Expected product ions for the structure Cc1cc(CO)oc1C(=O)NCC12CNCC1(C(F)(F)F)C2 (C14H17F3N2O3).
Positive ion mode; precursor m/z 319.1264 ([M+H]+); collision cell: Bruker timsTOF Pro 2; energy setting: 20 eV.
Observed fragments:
# M/Z,RelativeIntensity
319.127,1000
164.069,510
139.039,396
156.066,254
97.065,110
144.062,108
301.117,74
95.050,57
138.056,44
205.059,35
299.121,25
